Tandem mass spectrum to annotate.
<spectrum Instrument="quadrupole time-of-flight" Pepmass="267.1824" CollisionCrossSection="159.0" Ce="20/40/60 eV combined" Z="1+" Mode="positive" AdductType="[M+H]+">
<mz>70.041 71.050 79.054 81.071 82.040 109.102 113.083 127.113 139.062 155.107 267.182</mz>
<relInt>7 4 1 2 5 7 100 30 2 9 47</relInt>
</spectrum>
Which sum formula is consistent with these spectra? C13H22N4O2. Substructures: amide. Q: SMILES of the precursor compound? O=C(C1CCCOC1C(C)C)N(C)Cc1nnc[nH]1. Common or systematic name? N-methyl-2-(propan-2-yl)-N-[(4H-1,2,4-triazol-3-yl)methyl]oxane-3-carboxamide.
